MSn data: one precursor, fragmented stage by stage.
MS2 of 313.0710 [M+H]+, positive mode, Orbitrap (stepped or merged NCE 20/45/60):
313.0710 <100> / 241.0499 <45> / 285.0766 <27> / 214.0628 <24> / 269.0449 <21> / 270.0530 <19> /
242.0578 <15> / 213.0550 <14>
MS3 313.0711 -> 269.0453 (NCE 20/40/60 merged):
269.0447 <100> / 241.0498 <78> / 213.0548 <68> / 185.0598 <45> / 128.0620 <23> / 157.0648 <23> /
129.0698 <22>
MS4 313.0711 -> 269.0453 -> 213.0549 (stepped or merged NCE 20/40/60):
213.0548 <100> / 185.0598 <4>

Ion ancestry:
C17H13O6+ -(C2H4O)-> C15H9O5+ -(C2O2)-> C13H9O3+
1. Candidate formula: C17H12O6
2. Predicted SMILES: o1c(=O)c2c(c3c(OC)cc4c(c13)C1C=COC1O4)CCC2=O
3. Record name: AFLATOXIN B1
4. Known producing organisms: Homo sapiens
